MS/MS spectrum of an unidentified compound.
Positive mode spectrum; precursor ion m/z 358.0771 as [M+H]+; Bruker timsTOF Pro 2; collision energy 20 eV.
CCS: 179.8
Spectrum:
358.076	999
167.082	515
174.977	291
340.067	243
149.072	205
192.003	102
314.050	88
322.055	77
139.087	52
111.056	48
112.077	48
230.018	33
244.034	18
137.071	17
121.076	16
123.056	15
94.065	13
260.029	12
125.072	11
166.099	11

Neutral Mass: 357.0692
Precursor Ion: C15H15ClF2N3O3+
Fragments: 340.067 C15H13ClF2N3O2+, 322.055 C15H11ClF2N3O+, 314.050 C13H11ClF2N3O2+, 230.018 C10H7ClF2NO+, 192.003 C7H5ClF2NO+, 174.977 C7H2ClF2O+
Neutral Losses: H2O (water) to 340.067, H4O2 (two waters) to 322.055
Formula: C15H14ClF2N3O3
Rdbe: 9
Groups: amide, benzene ring, pyrazole, aryl fluoride, aryl chloride
Smiles: Cn1cc(OC2COCC2NC(=O)c2cc(F)c(Cl)cc2F)cn1
